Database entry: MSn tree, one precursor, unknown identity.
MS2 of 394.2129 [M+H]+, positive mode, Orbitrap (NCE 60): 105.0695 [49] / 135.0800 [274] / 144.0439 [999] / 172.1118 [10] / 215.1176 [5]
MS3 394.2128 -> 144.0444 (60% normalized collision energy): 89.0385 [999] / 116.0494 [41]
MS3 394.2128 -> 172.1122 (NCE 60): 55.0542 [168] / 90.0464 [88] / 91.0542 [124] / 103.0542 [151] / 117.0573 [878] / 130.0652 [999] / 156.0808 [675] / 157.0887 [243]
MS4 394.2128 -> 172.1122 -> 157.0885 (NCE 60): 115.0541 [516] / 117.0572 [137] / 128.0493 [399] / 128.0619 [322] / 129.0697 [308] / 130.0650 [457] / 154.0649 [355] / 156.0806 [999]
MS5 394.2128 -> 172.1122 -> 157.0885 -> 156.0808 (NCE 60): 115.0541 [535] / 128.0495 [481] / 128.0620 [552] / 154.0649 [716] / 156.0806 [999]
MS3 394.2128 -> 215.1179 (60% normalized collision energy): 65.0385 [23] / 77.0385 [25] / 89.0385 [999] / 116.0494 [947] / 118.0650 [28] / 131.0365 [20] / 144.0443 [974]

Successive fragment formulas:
C23H28N3O3+ -(C14H22N2O2)-> C9H6NO+
C23H28N3O3+ -(C11H14N2O3)-> C12H14N+ -(CH3)-> C11H11N+ -(H)-> C11H10N+
C23H28N3O3+ -(C10H13NO2)-> C13H15N2O+
- What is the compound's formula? C23H27N3O3
- Resolved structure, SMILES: COc1ccc(CCNC(=O)C(NC(=O)c2cc3ccccc3[nH]2)C(C)C)cc1
- Compound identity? EiM08-08651
